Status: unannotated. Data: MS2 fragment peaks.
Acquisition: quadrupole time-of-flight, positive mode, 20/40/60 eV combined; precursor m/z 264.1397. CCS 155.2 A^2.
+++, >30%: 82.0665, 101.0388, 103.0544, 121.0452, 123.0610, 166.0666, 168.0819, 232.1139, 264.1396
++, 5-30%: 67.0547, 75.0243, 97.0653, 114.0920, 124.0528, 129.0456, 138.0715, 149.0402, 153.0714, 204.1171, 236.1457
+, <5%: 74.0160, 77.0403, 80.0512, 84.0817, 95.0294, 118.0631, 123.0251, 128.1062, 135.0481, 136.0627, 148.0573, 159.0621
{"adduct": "[M+H-CH3OH]+", "formula": "C16H22FNO3", "smiles": "C1(OC)CCCC1NC(=O)C(C)(OC)c1ccccc1F"}
